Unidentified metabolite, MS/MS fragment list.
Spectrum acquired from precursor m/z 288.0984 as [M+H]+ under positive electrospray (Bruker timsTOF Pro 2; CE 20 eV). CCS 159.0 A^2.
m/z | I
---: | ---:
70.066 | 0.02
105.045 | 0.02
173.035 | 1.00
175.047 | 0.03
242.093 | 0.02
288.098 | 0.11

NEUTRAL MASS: 287.0906
FORMULA: C14H13N3O4
RDBE: 10
GROUPS: carboxylic acid; amide; pyridine; pyrrolidine; pyrimidine
SMILES: O=C(O)C1CCCN1C(=O)c1cnc2ccccn2c1=O
